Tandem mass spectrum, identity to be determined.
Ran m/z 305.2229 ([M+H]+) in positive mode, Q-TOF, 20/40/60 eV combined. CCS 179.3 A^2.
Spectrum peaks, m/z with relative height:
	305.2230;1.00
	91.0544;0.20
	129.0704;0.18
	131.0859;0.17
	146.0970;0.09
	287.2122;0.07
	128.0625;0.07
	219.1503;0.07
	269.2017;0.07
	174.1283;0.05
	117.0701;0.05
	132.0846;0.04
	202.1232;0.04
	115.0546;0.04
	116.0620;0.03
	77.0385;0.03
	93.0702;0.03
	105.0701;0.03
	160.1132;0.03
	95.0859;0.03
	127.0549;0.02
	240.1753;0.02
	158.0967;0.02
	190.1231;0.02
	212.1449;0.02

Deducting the [M+H]+ adduct from the precursor gives 305.2229 - 1.0073 = 304.2156 Da.
Mass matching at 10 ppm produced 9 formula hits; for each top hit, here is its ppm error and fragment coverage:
C11H28N8S -0.5 ppm, 7%
C18H28N2O2 +1.8 ppm, 88%
C13H29ClN6 +4.6 ppm, 11%
C11H25FN8O +6.9 ppm, 31%
Formula C18H28N2O2 matches the most product ion signal (+1.8 ppm, 6 rings plus double bonds).
Subformula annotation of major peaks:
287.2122 C18H27N2O+, loss of water (H2O)
219.1503 C13H19N2O+, loss of C5H10O
146.0970 C10H12N+, loss of C8H17NO2
131.0859 C10H11+, loss of C8H18N2O2
129.0704 C10H9+, loss of C8H20N2O2
128.0625 C10H8+, loss of C8H21N2O2
91.0544 C7H7+, loss of C11H22N2O2; benzyl/tropylium
Structural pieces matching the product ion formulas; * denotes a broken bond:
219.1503 *C(O)CN1CC(CN)C(c2ccccc2)C1
91.0544 *C(*)c1ccccc1
Structure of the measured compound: 1-{3-[(3R,4R)-3-(aminomethyl)-4-phenylpyrrolidin-1-yl]-2-hydroxypropyl}cyclobutan-1-ol, C18H28N2O2, NCC1CN(CC(O)CC2(O)CCC2)CC1c1ccccc1.
